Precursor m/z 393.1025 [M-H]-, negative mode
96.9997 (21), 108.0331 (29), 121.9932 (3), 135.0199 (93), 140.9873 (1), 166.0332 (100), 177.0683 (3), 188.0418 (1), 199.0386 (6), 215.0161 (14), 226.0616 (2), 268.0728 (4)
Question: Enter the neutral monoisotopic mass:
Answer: 394.1100
Question: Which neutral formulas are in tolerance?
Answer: C20H18N4O3S (-0.5 ppm), C12H29Cl2N4O2PS (-7.1 ppm), C16H30Cl2F2S2 (-9.2 ppm), C15H18N6O5S (+9.7 ppm); 186 CHNOPSFCl formulas within 10 ppm
Question: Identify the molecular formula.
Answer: C20H18N4O3S
Question: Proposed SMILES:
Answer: O=C(Nc1ncccc1OCc1ccncc1)c1ccc(NC(=O)C2CC2)s1
Question: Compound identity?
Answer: 5-cyclopropaneamido-N-{3-[(pyridin-4-yl)methoxy]pyridin-2-yl}thiophene-2-carboxamide
Question: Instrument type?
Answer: Bruker timsTOF Pro 2
Question: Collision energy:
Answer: 40 eV
Question: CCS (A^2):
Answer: 198.1
